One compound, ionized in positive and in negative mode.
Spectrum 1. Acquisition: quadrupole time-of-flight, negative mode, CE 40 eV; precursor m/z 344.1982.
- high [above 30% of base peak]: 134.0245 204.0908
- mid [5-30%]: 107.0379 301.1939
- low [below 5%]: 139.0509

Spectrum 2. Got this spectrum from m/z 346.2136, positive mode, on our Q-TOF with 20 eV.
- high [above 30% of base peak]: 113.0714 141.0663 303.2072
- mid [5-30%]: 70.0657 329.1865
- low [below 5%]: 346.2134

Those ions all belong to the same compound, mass 345.2055 from 344.1982 as [M-H]-; 345.2063 from 346.2136 as [M+H]+.
{"formula": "C19H27N3O3", "fragments": "from the [M+H]+ precursor, 329.1865 C19H25N2O3+; 303.2072 C18H27N2O2+; 141.0663 C6H9N2O2+; 113.0714 C5H9N2O+; 70.0657 C4H8N+", "smiles": "NC(=O)N1CCCC1C(=O)Nc1ccc(OCC2CCCCC2)cc1", "name": "(2S)-N2-[4-(cyclohexylmethoxy)phenyl]pyrrolidine-1,2-dicarboxamide"}
